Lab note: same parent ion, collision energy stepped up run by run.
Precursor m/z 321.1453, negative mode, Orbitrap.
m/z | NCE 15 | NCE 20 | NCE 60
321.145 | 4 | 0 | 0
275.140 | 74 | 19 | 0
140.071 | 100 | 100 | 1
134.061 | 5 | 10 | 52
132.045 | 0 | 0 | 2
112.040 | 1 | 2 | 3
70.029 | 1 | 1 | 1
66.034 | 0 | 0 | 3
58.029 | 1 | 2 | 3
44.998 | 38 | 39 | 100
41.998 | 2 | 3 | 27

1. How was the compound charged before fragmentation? [M+HCOO]-
2. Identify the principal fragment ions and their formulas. 275.140 C15H19N2O3-, 140.071 C7H10NO2-, 134.061 C8H8NO-, 41.998 CNO-
3. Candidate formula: C15H20N2O3
4. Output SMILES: O=C(NCCC1(O)CCC1)Nc1cccc2c1CCO2
